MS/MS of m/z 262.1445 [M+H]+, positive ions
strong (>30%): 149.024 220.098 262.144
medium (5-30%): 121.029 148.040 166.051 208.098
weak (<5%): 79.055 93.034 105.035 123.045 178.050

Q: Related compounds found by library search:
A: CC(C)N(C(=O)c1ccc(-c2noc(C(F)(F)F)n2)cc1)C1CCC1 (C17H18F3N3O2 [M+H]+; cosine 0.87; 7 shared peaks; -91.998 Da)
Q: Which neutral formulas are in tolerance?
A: C15H19NO3 (+2.8 ppm), C10H20ClN5O (+6.1 ppm), C9H20N5O2P (+6.7 ppm), C10H19F4NO2 (+7.8 ppm); 9 CHNOPSFCl formulas within 10 ppm
Q: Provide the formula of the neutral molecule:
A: C15H19NO3
Q: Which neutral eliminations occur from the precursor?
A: C3H6 (propene) to 220.098
Q: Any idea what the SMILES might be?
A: CC(C)N(C(=O)c1cccc(C(=O)O)c1)C1CCC1
Q: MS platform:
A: Bruker timsTOF Pro 2
Q: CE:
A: stepped 20/40/60 eV
Q: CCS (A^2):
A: 161.6
